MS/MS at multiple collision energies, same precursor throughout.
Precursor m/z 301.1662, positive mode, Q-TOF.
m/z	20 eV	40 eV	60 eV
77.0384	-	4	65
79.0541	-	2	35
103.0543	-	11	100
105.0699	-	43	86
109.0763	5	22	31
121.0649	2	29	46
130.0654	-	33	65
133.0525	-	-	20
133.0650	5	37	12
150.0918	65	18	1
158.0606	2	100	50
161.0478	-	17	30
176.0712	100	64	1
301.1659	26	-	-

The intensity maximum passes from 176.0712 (C10H10NO2+) at low energy to 103.0543 (C8H7+) at high energy.
1. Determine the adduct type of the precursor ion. [M+H]+
2. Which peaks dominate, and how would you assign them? 176.0712 C10H10NO2+; 158.0606 C10H8NO+; 150.0918 C9H12NO+; 133.0650 C9H9O+; 133.0525 C6H5N4+; 130.0654 C9H8N+; 121.0649 C8H9O+; 109.0763 C6H9N2+
3. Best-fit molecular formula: C16H20N4O2
4. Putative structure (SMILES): c1cc2c(cc1O)CN(C(=O)NCCc1cnn(C)c1)CC2
5. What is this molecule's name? 7-hydroxy-N-[2-(1-methyl-1H-pyrazol-4-yl)ethyl]-1,2,3,4-tetrahydroisoquinoline-2-carboxamide
